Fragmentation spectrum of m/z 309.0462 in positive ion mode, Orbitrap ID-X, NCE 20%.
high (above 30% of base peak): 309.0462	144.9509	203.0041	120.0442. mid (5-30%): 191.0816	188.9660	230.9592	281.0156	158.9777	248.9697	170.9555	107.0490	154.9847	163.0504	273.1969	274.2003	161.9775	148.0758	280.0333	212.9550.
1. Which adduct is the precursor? [M+H]+
2. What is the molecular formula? C14H13ClN2O2S
3. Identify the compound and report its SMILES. C(=O)(NN=Cc1ccccc1OCC)c1ccc(Cl)s1
